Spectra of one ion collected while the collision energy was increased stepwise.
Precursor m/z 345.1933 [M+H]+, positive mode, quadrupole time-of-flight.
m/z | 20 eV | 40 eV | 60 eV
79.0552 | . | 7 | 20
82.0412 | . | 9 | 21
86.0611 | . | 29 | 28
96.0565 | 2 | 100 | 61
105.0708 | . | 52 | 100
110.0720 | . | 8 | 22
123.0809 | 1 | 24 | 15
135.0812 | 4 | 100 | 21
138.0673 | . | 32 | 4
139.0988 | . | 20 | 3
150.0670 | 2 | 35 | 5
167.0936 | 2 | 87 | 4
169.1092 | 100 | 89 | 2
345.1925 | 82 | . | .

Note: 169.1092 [C7H13N4O+] is the top peak at low CE, replaced by 105.0708 [C8H9+] once the energy is high.
Anyone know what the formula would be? C18H24N4O3. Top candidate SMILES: CN(C)C(=O)Cn1cc(NC(=O)CCOc2cc(C)cc(C)c2)cn1. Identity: N-{1-[(dimethylcarbamoyl)methyl]-1H-pyrazol-4-yl}-3-(3,5-dimethylphenoxy)propanamide.
